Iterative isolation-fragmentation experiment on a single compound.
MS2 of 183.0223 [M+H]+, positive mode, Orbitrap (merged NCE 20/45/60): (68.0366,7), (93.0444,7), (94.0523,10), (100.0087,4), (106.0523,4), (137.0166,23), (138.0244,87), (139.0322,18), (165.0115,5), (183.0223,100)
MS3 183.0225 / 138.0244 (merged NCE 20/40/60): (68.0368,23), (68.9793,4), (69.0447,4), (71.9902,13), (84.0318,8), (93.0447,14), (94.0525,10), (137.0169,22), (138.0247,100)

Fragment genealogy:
C7H7N2O2S+, minus CHO2 gives C6H6N2S+
{"formula": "C7H6N2O2S", "smiles": "O=C(O)Cc1csc2nccn12"}
